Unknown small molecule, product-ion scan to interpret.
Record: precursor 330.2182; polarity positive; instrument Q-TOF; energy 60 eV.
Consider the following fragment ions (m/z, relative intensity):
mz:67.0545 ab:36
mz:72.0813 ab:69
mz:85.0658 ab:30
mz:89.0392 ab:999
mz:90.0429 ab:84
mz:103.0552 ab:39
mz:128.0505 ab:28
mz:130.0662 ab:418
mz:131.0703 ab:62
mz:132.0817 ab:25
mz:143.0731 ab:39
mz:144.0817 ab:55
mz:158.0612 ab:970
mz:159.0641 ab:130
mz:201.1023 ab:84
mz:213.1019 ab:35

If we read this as [M+H]+, the neutral should be 330.2182 - 1.0073 = 329.2109 Da.
Exam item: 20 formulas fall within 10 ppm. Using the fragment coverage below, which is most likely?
C19H27N3O2 +1.8 ppm, 96%
C12H24FN9O +6.5 ppm, 44%
C15H23N9 +10.0 ppm, 90%
The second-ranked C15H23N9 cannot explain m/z 85.0658, whereas C19H27N3O2 assigns it as C5H9O+.
Most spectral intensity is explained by C19H27N3O2; it sits at +1.8 ppm with RDBE 8.
Consistent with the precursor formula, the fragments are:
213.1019 C13H13N2O+, loss of C6H15NO
201.1023 C12H13N2O+, loss of C7H15NO
158.0612 C10H8NO+, loss of C9H20N2O
130.0662 C9H8N+, loss of C10H20N2O2
85.0658 C5H9O+, loss of C14H19N3O
72.0813 C4H10N+, loss of C15H18N2O2
67.0545 C5H7+, loss of C14H21N3O2
So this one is N-[2-(dimethylamino)ethyl]-1-methyl-N-[(oxolan-2-yl)methyl]-1H-indole-2-carboxamide, C19H27N3O2, with SMILES C(CN(CC1CCCO1)C(=O)c1cc2ccccc2n1C)N(C)C.
